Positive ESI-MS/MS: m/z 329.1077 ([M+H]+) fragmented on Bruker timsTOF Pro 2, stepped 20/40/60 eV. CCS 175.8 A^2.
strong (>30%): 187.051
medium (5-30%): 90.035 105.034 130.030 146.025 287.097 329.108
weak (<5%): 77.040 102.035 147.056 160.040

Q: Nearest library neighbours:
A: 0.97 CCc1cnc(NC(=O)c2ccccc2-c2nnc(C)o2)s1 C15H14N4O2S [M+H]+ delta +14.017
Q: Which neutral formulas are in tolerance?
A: C9H16N10S2 (+1.0 ppm), C16H22ClO3P (+2.8 ppm), C16H16N4O2S (+3.1 ppm), C8H12F4N8O2 (-4.6 ppm); 72 CHNOPSFCl formulas within 10 ppm
Q: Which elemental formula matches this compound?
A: C16H16N4O2S
Q: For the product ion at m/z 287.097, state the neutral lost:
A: C2H2O
Q: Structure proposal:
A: CCCc1csc(NC(=O)c2ccccc2-c2nnc(C)o2)n1
